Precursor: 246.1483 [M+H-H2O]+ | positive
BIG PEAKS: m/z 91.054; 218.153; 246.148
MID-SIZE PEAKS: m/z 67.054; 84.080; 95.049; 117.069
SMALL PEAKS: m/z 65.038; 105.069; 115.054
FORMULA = C15H21NO3
FRAGMENTS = 218.153 C14H20NO+; 117.069 C9H9+; 91.054 C7H7+; 84.080 C5H10N+; 67.054 C5H7+
NEUTRAL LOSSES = CO (carbon monoxide) to 218.153
RDBE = 6
SMILES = O=C(O)C1(NC(CO)Cc2ccccc2)CCCC1
INSTRUMENT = Orbitrap ID-X
COLLISION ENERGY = NCE 20/30/60 merged
